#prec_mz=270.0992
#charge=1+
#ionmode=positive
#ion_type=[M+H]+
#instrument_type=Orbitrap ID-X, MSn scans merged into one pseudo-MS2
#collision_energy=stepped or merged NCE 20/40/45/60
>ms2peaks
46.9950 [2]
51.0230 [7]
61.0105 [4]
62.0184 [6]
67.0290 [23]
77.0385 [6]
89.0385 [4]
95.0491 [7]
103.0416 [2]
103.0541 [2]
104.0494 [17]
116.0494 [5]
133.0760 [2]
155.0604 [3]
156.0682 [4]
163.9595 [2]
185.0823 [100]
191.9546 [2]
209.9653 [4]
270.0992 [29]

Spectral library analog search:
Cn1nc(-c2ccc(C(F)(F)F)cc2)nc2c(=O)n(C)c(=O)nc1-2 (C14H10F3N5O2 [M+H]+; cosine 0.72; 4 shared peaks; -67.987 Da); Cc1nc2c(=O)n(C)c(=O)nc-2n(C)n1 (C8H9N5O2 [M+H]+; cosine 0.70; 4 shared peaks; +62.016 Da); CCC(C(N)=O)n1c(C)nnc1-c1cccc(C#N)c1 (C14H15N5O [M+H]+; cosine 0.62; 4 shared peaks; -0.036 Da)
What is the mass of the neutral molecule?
269.0913
What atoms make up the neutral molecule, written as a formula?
C13H11N5O2
Key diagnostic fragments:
77.0385 = phenyl
Output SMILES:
Cn1nc(-c2ccccc2)nc2c(=O)n(C)c(=O)nc1-2
